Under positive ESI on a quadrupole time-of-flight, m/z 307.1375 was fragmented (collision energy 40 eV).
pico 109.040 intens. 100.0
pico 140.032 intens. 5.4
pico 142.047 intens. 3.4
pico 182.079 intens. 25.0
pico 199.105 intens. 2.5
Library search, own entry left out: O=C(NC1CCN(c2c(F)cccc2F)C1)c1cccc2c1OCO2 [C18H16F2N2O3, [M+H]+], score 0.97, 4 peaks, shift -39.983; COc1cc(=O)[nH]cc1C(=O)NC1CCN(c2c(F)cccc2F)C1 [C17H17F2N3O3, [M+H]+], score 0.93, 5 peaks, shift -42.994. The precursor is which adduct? [M+H]+. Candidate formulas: C15H16F2N4O (+3.3 ppm), C9H18F4N4O3 (-4.2 ppm), C11H22ClF3N2O2 (-6.4 ppm), C11H23N4O2PS (+7.5 ppm), C14H24ClFN2S (-10.0 ppm); 33 CHNOPSFCl formulas within 10 ppm. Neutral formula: C15H16F2N4O. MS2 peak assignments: 182.079 C10H10F2N+, 140.032 C7H4F2N+, 109.040 C5H5N2O+. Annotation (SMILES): Cc1[nH]ncc1C(=O)NC1CCN(c2ccc(F)cc2F)C1.
